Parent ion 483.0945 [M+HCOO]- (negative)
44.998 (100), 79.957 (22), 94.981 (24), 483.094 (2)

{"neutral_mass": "438.0973", "formula": "C19H17F3N4O3S", "fragments": "79.957 O3S-", "rdbe": "12", "smiles": "O=S(=O)(c1ccc(OC(F)(F)F)cc1)N1CCC(n2cc(-c3ccccc3)nn2)C1", "instrument": "Orbitrap ID-X, MSn scans merged into one pseudo-MS2", "collision_energy": "NCE 15/20/40/60 merged"}
